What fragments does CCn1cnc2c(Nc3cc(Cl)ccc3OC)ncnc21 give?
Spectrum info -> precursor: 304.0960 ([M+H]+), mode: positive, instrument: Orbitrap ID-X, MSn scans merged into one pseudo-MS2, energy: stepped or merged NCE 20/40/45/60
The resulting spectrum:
90.0337 34 C6H4N+
165.0214 37
182.0587 41
190.0166 46
209.0696 177 C11H7N5+
217.0276 46
234.0303 42
244.0384 505 C11H7ClN5+
272.0697 999 C13H11ClN5+
276.0648 62 C12H11ClN5O+
289.0725 35 C13H12ClN5O+
304.0960 822 C14H15ClN5O+
